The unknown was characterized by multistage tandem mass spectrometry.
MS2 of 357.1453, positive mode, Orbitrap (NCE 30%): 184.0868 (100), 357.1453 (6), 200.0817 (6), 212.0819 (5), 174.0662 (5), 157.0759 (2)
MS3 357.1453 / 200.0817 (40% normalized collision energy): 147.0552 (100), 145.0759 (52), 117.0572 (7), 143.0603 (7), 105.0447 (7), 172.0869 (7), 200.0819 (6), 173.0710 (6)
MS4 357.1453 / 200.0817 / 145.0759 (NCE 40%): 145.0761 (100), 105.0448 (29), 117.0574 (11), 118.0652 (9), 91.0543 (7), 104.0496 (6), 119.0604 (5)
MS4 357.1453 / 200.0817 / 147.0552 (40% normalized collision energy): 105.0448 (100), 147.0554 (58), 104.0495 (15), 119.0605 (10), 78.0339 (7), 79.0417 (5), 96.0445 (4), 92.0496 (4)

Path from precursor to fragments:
C20H17N6O+, minus C9H7N3 gives C11H10N3O+, minus C2HNO gives C9H9N2+
C20H17N6O+, minus C9H7N3 gives C11H10N3O+, minus C3H3N gives C8H7N2O+
Question: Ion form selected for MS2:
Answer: [M+H]+
Question: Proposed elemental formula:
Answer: C20H16N6O
Question: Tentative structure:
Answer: O=c1ccc(-c2ccncc2)nn1C1CN(c2cnc3ccccc3n2)C1
